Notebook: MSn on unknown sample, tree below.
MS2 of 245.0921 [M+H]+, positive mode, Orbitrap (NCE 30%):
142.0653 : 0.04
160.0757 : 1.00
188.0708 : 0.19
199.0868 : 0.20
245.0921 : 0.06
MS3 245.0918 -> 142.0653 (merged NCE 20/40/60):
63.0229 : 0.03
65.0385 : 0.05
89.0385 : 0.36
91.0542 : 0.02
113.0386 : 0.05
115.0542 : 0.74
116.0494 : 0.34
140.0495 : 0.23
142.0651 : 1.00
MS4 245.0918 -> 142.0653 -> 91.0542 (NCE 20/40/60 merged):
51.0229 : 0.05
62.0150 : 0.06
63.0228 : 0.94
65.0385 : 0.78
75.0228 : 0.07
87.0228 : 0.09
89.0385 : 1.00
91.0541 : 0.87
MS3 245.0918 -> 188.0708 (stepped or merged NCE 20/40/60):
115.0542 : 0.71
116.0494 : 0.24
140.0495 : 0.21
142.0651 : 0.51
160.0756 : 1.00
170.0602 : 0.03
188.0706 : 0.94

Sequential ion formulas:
C13H13N2O3+ -(C3H5NO3)-> C10H8N+ -(C3HN)-> C7H7+
C13H13N2O3+ -(C2H3NO)-> C11H10NO2+
1. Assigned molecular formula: C13H12N2O3
2. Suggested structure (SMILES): Cc1cc(C(=O)NCC(=O)O)nc2ccccc12
